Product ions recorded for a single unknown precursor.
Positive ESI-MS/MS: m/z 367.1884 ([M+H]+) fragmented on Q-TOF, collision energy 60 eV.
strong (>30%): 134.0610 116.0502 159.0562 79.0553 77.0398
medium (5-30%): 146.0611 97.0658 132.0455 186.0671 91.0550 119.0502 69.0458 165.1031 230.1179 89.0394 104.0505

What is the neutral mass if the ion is [M+H]+? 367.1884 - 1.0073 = 366.1811 Da.
Elemental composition C19H22N6O2 (+1.9 ppm, RDBE 12), picked from 60 formulas within 10 ppm.
Fragment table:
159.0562 C9H7N2O+, loss of C10H16N4O
134.0610 C8H8NO+, loss of C11H15N5O
116.0502 C8H6N+, loss of C11H17N5O2
79.0553 C6H7+, loss of C13H16N6O2
77.0398 C6H5+, loss of C13H18N6O2; phenyl
Pieces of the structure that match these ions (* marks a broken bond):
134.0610 *Cc1ccccc1C(=O)N*
79.0553 *c1ccccc1*
77.0398 *c1ccccc1*
Matched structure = rac-N-[(1R,2R)-2-hydroxy-4-[(1H-pyrazol-1-yl)methyl]cyclopentyl]-2-[(1H-1,2,4-triazol-1-yl)methyl]benzamide, C19H22N6O2, O=C(NC1CC(Cn2cccn2)CC1O)c1ccccc1Cn1cncn1
